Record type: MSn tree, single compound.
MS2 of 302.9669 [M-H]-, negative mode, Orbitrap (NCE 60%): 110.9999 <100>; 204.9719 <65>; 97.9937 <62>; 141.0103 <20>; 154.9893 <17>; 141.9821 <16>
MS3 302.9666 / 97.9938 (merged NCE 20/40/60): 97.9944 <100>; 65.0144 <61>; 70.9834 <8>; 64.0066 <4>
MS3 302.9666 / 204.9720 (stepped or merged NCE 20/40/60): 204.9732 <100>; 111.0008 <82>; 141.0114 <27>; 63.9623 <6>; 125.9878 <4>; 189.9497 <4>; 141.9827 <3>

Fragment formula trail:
C10H8ClN2O3S2-, minus C7H6ClO3S gives C3H2N2S-
{"formula": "C10H9ClN2O3S2", "smiles": "COc1cc(S(=O)(=O)Nc2nccs2)ccc1Cl", "name": "4-chloro-3-methoxy-N-(1,3-thiazol-2-yl)benzenesulfonamide"}
